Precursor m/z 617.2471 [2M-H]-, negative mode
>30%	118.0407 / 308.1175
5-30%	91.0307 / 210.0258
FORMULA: C13H19N5O2S
PRECURSOR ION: C26H37N10O4S2-
FRAGMENTS: 118.0407 C6H4N3-
NAME: (1-cyclopropylethyl)(methyl)[({[1,2,4]triazolo[4,3-a]pyridin-3-yl}methyl)sulfamoyl]amine
SMILES: CC(C1CC1)N(C)S(=O)(=O)NCc1nnc2ccccn12
INSTRUMENT: Bruker timsTOF Pro 2
COLLISION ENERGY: 60 eV
CCS: 234.1
